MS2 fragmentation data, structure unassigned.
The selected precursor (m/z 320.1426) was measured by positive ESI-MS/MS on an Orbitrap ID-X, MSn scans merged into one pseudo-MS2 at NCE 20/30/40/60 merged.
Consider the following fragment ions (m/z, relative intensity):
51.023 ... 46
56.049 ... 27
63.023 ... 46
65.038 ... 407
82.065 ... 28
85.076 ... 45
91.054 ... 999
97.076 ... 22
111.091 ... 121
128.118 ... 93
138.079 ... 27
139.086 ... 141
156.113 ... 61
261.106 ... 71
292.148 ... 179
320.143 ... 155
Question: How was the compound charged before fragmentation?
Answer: [M+H]+
Question: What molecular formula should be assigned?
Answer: C16H21N3O2S
Question: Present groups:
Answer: amide; lactam; tertiary amine; thioether; benzene ring; piperazine
Question: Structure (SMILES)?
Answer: c1cccc(CSCC(=O)N2CC(N3CCNC(=O)C3)C2)c1
